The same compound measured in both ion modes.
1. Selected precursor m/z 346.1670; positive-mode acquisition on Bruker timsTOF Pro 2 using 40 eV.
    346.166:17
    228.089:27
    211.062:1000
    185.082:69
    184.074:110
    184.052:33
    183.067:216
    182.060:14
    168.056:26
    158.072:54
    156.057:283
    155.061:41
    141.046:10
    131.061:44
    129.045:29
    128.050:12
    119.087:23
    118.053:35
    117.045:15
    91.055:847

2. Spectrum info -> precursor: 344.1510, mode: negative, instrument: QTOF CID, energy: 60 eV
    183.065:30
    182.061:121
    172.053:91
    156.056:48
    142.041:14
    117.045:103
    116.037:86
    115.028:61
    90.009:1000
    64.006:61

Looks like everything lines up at 345.1597 from 346.1670 as [M+H]+, 345.1583 from 344.1510 as [M-H]- neutral.
- Neutral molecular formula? C20H19N5O
- Which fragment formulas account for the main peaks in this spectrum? from the [M-H]- precursor, 156.056 C9H6N3-, 90.009 C4N3-, 64.006 C3N2-
- What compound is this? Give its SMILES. CC(CNC(=O)c1ccc(-n2ncc(C#N)c2N)cc1)c1ccccc1
